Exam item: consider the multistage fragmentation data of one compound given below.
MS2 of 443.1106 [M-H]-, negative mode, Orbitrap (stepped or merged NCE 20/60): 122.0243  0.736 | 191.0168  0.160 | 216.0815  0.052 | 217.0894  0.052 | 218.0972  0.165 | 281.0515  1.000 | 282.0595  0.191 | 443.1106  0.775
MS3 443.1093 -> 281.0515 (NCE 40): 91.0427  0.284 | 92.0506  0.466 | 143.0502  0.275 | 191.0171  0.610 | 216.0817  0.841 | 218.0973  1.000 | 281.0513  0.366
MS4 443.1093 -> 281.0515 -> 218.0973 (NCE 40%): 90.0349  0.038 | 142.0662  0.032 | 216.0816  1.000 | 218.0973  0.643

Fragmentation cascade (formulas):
C22H23N2O4S2- -(C6H12NO2S)-> C16H11NO2S-
Question: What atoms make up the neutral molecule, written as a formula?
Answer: C22H24N2O4S2
Question: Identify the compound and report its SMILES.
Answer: O=S(=O)(Nc1ccc(S(=O)(=O)NC2CCCCC2)cc1)c1ccc2ccccc2c1
